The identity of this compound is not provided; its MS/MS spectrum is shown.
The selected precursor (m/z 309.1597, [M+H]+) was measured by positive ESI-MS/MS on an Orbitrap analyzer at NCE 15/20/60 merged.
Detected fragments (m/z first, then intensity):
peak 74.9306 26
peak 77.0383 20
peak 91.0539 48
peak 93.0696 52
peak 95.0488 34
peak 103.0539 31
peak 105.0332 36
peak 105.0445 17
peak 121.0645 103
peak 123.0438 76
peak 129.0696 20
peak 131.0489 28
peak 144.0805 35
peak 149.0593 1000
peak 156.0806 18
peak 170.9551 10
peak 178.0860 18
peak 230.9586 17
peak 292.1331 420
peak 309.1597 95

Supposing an [M+H]+ ion, M works out to 309.1597 - 1.0073 = 308.1524 Da.
Within 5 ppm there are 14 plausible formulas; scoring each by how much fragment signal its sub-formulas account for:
C19H20N2O2 -0.2 ppm, 97%
C10H22FN6O2P -0.5 ppm, 38%
C12H20N8S -2.4 ppm, 33%
C16H21FN2O3 -3.9 ppm, 97%
Rather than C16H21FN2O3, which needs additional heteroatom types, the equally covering C19H20N2O2 is selected (-0.2 ppm, RDBE 11).
Reading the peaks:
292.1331 C19H18NO2+, loss of ammonia (H3N)
149.0593 C9H9O2+, loss of C10H12N2
144.0805 C10H10N+, loss of C9H11NO2
123.0438 C7H7O2+, loss of C12H14N2
121.0645 C8H9O+, loss of C11H12N2O
105.0332 C7H5O+, loss of C12H16N2O
95.0488 C6H7O+, loss of C13H14N2O
93.0696 C7H9+, loss of C12H12N2O2
91.0539 C7H7+, loss of C12H14N2O2; benzyl/tropylium
Identify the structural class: Organoheterocyclic compounds > Indoles and derivatives > Tryptamines and derivatives
Pretty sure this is c1ccc2c(CCNCc3ccc4c(c3)OCCO4)c[nH]c2c1 - formula checks out as C19H20N2O2.
